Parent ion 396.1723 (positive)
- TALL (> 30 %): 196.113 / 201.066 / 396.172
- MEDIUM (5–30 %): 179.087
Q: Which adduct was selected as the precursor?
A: [M+H]+
Q: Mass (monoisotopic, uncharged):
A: 395.1645
Q: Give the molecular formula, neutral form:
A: C22H22FN3O3
Q: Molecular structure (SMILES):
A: COc1ccc(C2CCCN2C(=O)CCc2nc3ccccc3c(=O)[nH]2)cc1F
Q: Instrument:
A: Bruker timsTOF Pro 2
Q: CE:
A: 20 eV
Q: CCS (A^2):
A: 197.8
